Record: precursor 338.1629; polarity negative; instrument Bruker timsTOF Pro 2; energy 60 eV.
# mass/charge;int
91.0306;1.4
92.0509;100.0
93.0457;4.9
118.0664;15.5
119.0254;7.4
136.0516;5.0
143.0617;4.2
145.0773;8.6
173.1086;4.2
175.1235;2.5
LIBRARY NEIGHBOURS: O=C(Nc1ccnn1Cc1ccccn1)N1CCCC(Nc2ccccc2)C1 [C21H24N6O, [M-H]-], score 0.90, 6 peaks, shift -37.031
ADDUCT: [M-H]-
FORMULA: C18H21N5O2
PRECURSOR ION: C18H20N5O2-
FRAGMENTS: 145.0773 C9H9N2-, 118.0664 C8H8N-, 92.0509 C6H6N-
SMILES: NC(=O)c1ccc(NC(=O)N2CCCC(Nc3ccccc3)C2)cn1
